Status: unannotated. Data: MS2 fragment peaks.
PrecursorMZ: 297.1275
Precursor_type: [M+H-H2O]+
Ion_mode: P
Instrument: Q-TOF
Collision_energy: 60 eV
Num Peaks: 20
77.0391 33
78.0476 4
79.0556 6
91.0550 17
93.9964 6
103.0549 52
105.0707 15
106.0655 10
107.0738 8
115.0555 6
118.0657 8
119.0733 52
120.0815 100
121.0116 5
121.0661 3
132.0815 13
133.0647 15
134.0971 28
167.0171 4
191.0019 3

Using [M+H-H2O]+, the arithmetic 297.1275 + 17.0033 gives 314.1308 Da for M.
formula_candidates=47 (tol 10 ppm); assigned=C14H22N2O4S; error=+2.4 ppm; rdbe=5
What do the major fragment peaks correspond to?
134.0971 C9H12N+, loss of C5H9NO3S
133.0647 C9H9O+, loss of C5H12N2O2S
132.0815 C9H10N+, loss of C5H11NO3S
120.0815 C8H10N+, loss of C6H11NO3S
119.0733 C8H9N+, loss of C6H12NO3S
105.0707 C8H9+, loss of C6H12N2O3S
103.0549 C8H7+, loss of C6H14N2O3S
91.0550 C7H7+, loss of C7H14N2O3S; benzyl/tropylium
77.0391 C6H5+, loss of C8H16N2O3S; phenyl
Hence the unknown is CNS(=O)(=O)c1ccc(CCC(=O)NCC(C)CO)cc1, corresponding to C14H22N2O4S.
